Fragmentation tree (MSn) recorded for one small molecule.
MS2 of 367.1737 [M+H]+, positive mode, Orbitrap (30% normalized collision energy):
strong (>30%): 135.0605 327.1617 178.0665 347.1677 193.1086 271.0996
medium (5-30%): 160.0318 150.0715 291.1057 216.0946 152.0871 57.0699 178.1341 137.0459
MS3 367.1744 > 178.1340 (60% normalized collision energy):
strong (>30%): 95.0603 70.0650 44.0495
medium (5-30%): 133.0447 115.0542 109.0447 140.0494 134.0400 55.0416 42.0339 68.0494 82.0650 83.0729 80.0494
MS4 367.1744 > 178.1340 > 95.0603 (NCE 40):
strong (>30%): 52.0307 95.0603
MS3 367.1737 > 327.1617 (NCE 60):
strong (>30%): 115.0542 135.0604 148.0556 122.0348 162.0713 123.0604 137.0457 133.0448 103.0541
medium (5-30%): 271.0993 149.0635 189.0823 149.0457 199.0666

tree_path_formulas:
C18H22F3N4O+ -(F2H2)-> C18H20FN4O+
Give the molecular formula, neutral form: C18H21F3N4O. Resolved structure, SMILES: CC(C)Cn1ncc(NC(=O)N2CCc3cc(F)ccc3C2)c1C(F)F.
